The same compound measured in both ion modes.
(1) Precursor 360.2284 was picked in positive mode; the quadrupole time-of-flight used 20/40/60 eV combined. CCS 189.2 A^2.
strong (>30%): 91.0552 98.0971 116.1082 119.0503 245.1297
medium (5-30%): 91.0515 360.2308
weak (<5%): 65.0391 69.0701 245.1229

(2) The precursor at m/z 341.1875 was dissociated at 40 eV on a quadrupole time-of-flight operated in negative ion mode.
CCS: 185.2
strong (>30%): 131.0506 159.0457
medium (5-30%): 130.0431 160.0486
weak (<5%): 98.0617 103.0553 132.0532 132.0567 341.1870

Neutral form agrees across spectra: 342.1946 from 360.2284 as [M+NH4]+; 342.1948 from 341.1875 as [M-H]-.
1. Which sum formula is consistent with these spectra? C20H26N2O3
2. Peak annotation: from the [M-H]- precursor, 159.0457 C10H7O2-; 131.0506 C9H7O-; 130.0431 C9H6O-; 98.0617 C5H8NO-
3. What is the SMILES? O=C(C1CCc2cccc(O)c21)N1CCC(N2CCCCC2=O)CC1
